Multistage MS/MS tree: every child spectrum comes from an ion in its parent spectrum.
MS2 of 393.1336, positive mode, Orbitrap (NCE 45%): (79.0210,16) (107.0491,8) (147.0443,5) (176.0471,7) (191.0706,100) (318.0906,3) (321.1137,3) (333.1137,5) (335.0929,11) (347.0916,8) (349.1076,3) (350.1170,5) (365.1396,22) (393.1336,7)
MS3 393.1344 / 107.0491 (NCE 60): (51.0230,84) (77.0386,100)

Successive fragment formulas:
C23H21O6+, minus C16H14O5 gives C7H7O+
1. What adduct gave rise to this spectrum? [M+H-H2O]+
2. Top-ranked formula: C23H22O7
3. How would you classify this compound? Phenylpropanoids and polyketides > Isoflavonoids > Rotenoids
4. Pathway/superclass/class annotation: Shikimates and Phenylpropanoids > Isoflavonoids > Rotenoids
5. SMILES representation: COc1cc2c(cc1OC)C1(O)C(=O)c3ccc4c(c3OC1CO2)C1C(O4)C1(C)C
6. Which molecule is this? Sarcolobine
